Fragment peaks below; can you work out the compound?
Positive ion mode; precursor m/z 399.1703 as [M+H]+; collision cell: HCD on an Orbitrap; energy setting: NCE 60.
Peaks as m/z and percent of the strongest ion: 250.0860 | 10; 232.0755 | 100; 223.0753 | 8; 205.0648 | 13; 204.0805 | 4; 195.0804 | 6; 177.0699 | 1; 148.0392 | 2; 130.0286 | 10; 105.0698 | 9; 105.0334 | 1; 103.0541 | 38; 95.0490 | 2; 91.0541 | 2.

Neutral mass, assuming [M+H]+: 399.1703 - 1.0073 = 398.1630 Da.
Q: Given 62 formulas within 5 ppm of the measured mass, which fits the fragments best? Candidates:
C25H22N2O3 0.0 ppm, 100%
C20H23ClN6O +2.1 ppm, 99%
C19H23N6O2P +2.5 ppm, 100%
C22H23FN2O4 -2.9 ppm, 100%
Equal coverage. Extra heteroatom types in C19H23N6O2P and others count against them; C25H22N2O3 stands (0.0 ppm, RDBE 16).
Consistent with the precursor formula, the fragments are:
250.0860 C16H12NO2+, loss of C9H11NO
232.0755 C16H10NO+, loss of C9H13NO2
205.0648 C15H9O+, loss of C10H14N2O2
204.0805 C15H10N+, loss of C10H13NO3
130.0286 C8H4NO+, loss of C17H19NO2
105.0698 C8H9+, loss of C17H14N2O3
103.0541 C8H7+, loss of C17H16N2O3
Everything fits O=C(NCCc1ccccc1)C(Cc1ccccc1)N1C(=O)c2ccccc2C1=O, a C25H22N2O3 molecule.
